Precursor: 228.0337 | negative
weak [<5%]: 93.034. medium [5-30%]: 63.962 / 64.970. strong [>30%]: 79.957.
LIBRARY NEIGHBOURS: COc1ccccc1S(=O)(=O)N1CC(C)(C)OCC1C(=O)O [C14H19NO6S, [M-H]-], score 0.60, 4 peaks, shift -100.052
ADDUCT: [M-H]-
CANDIDATE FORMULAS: C9H11NO4S (+0.4 ppm), C7H5F2N5O2 (-0.7 ppm), C12H8ClN3 (+1.3 ppm); 8 CHNOPSFCl formulas within 5 ppm
FORMULA: C9H11NO4S
FRAGMENTS: 93.034 C6H5O-; 79.957 O3S-; 64.970 HO2S-; 63.962 O2S-
SMILES: CN(C)S(=O)(=O)c1ccccc1C(=O)O
INSTRUMENT: Orbitrap ID-X
COLLISION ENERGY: 60% (normalized)
